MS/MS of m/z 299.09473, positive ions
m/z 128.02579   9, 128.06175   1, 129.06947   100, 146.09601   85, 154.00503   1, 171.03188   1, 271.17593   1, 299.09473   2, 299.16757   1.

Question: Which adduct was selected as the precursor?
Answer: [M+H-H2O]+
Question: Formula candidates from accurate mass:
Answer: C17H17ClN2O2 (+0.5 ppm), C15H13FN4O3 (+2.7 ppm), C14H18ClFN2O3 (-3.1 ppm), C9H15F3N4O5 (-4.5 ppm); 27 CHNOPSFCl formulas within 5 ppm
Question: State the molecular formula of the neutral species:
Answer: C17H17ClN2O2
Question: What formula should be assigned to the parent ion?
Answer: C17H16ClN2O+
Question: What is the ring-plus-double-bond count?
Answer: 10
Question: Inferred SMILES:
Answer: O=C(NCC1(O)CCc2ccccc21)Nc1ccccc1Cl
Question: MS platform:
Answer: Orbitrap ID-X
Question: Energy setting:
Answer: 30% (normalized)
